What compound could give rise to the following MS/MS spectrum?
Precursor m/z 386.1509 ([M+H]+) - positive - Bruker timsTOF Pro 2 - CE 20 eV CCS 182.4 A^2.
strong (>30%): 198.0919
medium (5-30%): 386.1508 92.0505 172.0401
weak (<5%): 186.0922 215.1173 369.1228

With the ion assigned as [M+H]+, the free molecule has mass 386.1509 - 1.0073 = 385.1436.
105 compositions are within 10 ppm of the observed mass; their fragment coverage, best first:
C16H19N9OS +0.8 ppm, 100%
C15H21ClFN7O2 +1.8 ppm, 100%
C23H19N3O3 +2.5 ppm, 100%
C13H17F2N9O3 +3.6 ppm, 100%
Fragment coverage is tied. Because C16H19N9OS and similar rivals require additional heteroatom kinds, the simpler C23H19N3O3 is chosen (+2.5 ppm; RDBE 16).
Interpretation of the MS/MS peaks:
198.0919 C13H12NO+, loss of C10H8N2O2
186.0922 C12H12NO+, loss of C11H8N2O2
172.0401 C10H6NO2+, loss of C13H14N2O
92.0505 C6H6N+, loss of C17H14N2O3
Proposed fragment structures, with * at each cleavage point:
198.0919 *Cc1ccc(OCc2cccnc2)cc1
186.0922 *c1ccc(OCc2cccnc2)cc1
172.0401 *C(=O)c1c[nH]c(=O)c2ccccc12
92.0505 *Cc1cccnc1
Candidate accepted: c12ccccc1c(=O)[nH]cc2C(=O)NCc1ccc(OCc2cccnc2)cc1, C23H19N3O3.
